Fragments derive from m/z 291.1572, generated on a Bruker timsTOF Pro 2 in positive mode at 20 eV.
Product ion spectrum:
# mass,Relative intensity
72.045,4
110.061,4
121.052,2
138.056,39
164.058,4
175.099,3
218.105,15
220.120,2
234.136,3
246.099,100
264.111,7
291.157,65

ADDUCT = [M+H]+
FORMULA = C13H18N6O2
SMILES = CN(C)C(=O)N1CCC(c2nc(-c3ncc[nH]3)no2)CC1
NAME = 4-[3-(1H-imidazol-2-yl)-1,2,4-oxadiazol-5-yl]-N,N-dimethylpiperidine-1-carboxamide
